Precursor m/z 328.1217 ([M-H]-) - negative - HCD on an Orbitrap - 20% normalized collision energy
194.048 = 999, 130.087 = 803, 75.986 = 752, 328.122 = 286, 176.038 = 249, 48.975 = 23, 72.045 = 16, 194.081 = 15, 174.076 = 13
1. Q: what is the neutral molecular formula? C15H23NO5S
2. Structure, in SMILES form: COc1ccc(CCS(=O)(=O)NCC2(O)CCOCC2)cc1
